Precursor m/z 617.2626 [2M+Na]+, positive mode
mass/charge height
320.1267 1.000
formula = C18H19NO3
instrument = Bruker timsTOF Pro 2
collision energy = 20/40/60 eV combined
ccs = 252.3
